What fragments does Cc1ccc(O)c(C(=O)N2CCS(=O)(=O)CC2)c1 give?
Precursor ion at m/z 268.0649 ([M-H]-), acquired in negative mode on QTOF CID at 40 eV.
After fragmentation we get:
Intense, >30%: 107.051 [C7H7O-] / 132.046 [C8H6NO-] / 150.056 [C8H8NO2-] / 176.072 [C10H10NO2-]
Moderate, 5-30%: 90.986 [C2H3O2S-] / 105.035 [C7H5O-] / 149.060 [C9H9O2-]
Faint, <5%: 63.963 [O2S-] / 78.986 [CH3O2S-]
Collision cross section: 158.0
